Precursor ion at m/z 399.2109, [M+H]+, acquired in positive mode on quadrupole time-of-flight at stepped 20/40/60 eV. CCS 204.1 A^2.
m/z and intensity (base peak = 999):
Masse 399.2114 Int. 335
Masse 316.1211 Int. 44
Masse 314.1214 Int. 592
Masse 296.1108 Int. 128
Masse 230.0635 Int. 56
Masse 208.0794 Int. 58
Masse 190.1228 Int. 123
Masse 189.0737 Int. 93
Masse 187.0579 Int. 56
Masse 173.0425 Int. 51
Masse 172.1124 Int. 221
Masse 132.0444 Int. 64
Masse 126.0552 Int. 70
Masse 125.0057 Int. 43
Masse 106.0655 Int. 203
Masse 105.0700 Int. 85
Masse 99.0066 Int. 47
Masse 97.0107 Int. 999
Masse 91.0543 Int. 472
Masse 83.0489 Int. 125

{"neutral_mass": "398.2028", "precursor_ion": "C23H31N2O2S+", "fragments": "314.1214 C18H20NO2S+; 97.0107 C5H5S+; 91.0543 C7H7+", "neutral_losses": "C5H11N (piperidine) to 314.1214", "diagnostic_ions": "91.0543 = benzyl/tropylium", "formula": "C23H30N2O2S", "rdbe": "10", "groups": "amide; alcohol; tertiary amine; benzene ring; piperidine; thiophene", "smiles": "O=C(c1ccc(CN2CCCCC2)s1)N(Cc1ccccc1)CC1(CO)CC1"}
